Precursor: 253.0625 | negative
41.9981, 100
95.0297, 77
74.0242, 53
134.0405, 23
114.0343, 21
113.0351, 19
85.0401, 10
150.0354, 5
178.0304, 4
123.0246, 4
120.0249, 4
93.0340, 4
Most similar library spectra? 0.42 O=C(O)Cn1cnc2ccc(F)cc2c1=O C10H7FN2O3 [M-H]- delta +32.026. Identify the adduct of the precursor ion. [M-H]-. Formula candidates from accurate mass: C7H10N8OS (-0.2 ppm), C8H16Cl2N4O (-1.3 ppm), C11H11FN2O4 (-2.0 ppm), C11H17ClF2S (-3.9 ppm), C13H15ClO3 (-4.7 ppm); 12 CHNOPSFCl formulas within 5 ppm. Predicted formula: C11H11FN2O4. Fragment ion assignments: 178.0304 C9H5FNO2-; 134.0405 C8H5FN-; 114.0343 C8H4N-; 113.0351 C4H5N2O2-; 95.0297 C6H4F-; 85.0401 C3H5N2O-; 74.0242 C2H4NO2-; 41.9981 CNO-. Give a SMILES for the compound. c1cc(F)ccc1C(=O)NCC(=O)NCC(=O)O. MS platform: Orbitrap ID-X. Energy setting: NCE 60.
